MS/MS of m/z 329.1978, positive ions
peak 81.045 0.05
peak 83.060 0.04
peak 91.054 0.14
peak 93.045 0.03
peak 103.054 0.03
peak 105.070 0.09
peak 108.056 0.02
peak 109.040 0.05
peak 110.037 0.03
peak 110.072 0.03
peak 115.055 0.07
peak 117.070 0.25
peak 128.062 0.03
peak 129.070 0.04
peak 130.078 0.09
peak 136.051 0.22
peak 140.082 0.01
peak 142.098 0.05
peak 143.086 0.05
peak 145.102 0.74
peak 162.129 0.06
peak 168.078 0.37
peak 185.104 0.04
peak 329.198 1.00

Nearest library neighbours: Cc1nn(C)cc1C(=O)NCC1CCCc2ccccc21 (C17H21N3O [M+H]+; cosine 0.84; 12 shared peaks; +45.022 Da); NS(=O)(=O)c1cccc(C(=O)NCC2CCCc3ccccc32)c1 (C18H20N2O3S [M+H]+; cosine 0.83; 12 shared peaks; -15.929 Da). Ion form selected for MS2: [M+H]+. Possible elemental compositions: C18H24N4O2 (+1.8 ppm), C10H29ClN8S (-5.8 ppm), C11H29N4O5P (+9.0 ppm); 29 CHNOPSFCl formulas within 10 ppm. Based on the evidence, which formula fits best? C18H24N4O2. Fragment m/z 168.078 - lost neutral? C11H15N. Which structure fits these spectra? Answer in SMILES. COCCn1cc(NC(=O)NCC2CCCc3ccccc32)cn1. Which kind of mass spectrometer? Bruker timsTOF Pro 2. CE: 20/40/60 eV combined. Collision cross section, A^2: 182.5.
